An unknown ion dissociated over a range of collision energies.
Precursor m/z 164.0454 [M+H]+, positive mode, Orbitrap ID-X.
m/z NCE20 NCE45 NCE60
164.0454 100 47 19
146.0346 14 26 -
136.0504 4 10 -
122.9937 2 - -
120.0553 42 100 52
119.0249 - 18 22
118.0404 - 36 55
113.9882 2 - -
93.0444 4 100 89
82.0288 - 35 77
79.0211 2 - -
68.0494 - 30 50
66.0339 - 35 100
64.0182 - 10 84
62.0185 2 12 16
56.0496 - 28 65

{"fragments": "146.0346 C7H4N3O+, 120.0553 C6H6N3+, 118.0404 C6H4N3+", "formula": "C7H5N3O2", "smiles": "O=C(O)c1ccc2cncnn12"}
